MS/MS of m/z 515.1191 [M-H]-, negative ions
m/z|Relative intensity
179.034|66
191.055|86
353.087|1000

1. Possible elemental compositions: C25H24O12 (-0.8 ppm), C16H22F5N8O2PS (+3.8 ppm), C24H28ClF3N2OS2 (-3.9 ppm); 286 CHNOPSFCl formulas within 5 ppm
2. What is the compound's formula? C25H24O12
3. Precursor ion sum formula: C25H23O12-
4. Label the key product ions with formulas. 353.087 C16H17O9-; 191.055 C7H11O6-; 179.034 C9H7O4-
5. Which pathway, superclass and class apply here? Shikimates and Phenylpropanoids > Phenylpropanoids (C6-C3) > Cinnamic acids and derivatives
6. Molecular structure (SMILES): O=C(C=Cc1ccc(O)c(O)c1)OC1CC(O)(C(=O)O)CC(OC(=O)C=Cc2ccc(O)c(O)c2)C1O
7. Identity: Dicaffeoylquinic acid
8. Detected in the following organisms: Ipomoea batatas, Solidago canadensis, Pyrus communis, Phagnalon rupestre and 43 more
9. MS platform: Orbitrap ID-X
10. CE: NCE 20%
